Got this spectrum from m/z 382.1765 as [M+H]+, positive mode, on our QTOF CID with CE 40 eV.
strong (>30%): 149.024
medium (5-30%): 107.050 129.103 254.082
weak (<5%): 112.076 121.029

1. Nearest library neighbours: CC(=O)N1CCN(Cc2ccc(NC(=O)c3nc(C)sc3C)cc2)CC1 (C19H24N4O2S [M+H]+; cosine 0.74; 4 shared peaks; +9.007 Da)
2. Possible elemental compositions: C21H23N3O4 (+1.0 ppm), C19H28NO5P (-3.4 ppm), C11H21F6N7O (-5.1 ppm), C11H24ClF4N7O (+6.6 ppm), C13H24FN5O7 (+8.5 ppm); 79 CHNOPSFCl formulas within 10 ppm
3. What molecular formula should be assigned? C21H23N3O4
4. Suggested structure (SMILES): NC(=O)C1CCCN(Cc2ccc(NC(=O)c3ccc(C(=O)O)cc3)cc2)C1
